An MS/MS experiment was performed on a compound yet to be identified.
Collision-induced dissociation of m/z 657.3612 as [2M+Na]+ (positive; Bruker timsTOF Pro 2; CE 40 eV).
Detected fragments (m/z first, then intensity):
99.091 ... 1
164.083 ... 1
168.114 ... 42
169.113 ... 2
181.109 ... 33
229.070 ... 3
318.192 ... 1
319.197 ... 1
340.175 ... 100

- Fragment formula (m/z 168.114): C8H14N3O+
- Suggest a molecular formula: C16H23N5O2
- List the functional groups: lactam; urea; pyrazole
- Structure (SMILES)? Cn1cc(N2CCC(NC(=O)NCC3CC=CCC3)C2=O)cn1
